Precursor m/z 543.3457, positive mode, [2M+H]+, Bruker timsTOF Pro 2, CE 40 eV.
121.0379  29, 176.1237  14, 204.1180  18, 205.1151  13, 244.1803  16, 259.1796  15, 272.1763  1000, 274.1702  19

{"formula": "C16H21N3O", "precursor_ion": "C32H43N6O2+", "smiles": "O=C(c1ccnc(NC2CCCC2)c1)N1CC2CC1C2"}
